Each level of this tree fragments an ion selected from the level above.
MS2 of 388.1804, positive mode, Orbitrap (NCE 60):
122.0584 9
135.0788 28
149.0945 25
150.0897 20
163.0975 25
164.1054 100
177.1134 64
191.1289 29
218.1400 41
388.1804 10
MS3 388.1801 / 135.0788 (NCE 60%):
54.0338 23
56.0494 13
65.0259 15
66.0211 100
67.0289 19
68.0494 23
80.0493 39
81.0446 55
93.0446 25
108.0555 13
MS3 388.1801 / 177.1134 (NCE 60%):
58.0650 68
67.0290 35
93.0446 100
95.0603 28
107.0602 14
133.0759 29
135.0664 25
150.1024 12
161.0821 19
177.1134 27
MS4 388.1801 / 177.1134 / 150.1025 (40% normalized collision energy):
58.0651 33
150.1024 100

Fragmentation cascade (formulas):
C19H26N5O2S+, minus C12H17N2O2S gives C7H9N3+
C19H26N5O2S+, minus C10H13NO2S gives C9H13N4+, minus CHN gives C8H12N3+
Which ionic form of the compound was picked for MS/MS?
[M+H]+
Molecular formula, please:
C19H25N5O2S
Top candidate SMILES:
Cc1ccc(S(=O)(=O)N2CCN(C3=CC4=NC(C)CN4C=N3)CC2)cc1C
Best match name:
1-(3,4-DIMETHYLBENZENESULFONYL)-4-{2-METHYL-2H,3H-IMIDAZO[1,2-C]PYRIMIDIN-7-YL}PIPERAZINE
